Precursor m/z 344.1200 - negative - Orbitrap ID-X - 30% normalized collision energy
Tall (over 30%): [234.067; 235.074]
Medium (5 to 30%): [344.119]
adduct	[M-H]-
formula	C21H16FN3O
smiles	Fc1ccc(COc2cccc(-c3[nH]ncc3-c3ccncc3)c2)cc1
name	LolCDE-IN-1
